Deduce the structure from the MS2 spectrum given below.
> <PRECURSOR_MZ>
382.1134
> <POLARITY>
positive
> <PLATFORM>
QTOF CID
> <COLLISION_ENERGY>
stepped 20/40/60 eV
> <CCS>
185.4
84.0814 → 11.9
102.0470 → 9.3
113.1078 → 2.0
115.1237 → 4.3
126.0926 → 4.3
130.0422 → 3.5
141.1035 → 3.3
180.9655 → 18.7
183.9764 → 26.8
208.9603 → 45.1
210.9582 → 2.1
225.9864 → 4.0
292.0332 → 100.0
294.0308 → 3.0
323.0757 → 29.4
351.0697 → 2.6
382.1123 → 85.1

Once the [M+H]+ adduct is accounted for, M = 382.1134 - 1.0073 = 381.1061 Da.
Allowing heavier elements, C17H24BrN3O2 fits at +2.5 ppm (RDBE 7).
What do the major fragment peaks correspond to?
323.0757 C15H20BrN2O+, loss of C2H5NO
292.0332 C14H15BrNO+, loss of C3H10N2O
208.9603 C9H6BrO+, loss of C8H19N3O
183.9764 C7H7BrN+, loss of C10H18N2O2
180.9655 C8H6Br+, loss of C9H19N3O2
Substructure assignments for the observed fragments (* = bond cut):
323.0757 *C(CC(=O)N1CCCC1CNC)c1ccc(Br)cc1
292.0332 *CC1CCCN1C(=O)CC(*)c1ccc(Br)cc1
208.9603 *C(=O)CC(*)c1ccc(Br)cc1
183.9764 *NC(*)c1ccc(Br)cc1
Hit: N-[1-(4-bromophenyl)-3-{2-[(methylamino)methyl]pyrrolidin-1-yl}-3-oxopropyl]acetamide, C17H24BrN3O2, CNCC1CCCN1C(=O)CC(NC(C)=O)c1ccc(Br)cc1
